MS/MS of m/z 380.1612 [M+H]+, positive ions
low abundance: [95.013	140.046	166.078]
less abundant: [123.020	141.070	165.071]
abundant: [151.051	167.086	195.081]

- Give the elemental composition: C21H21N3O4
- Which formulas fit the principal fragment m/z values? 195.081 C14H11O+; 167.086 C13H11+; 151.051 C7H7N2O2+
- Suggested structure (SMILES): CCn1nc(C(=O)NCC(Cc2ccc3ccccc3c2)C(=O)O)ccc1=O
- Instrument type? Bruker timsTOF Pro 2
- Collision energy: 40 eV
- Collision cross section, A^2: 180.3
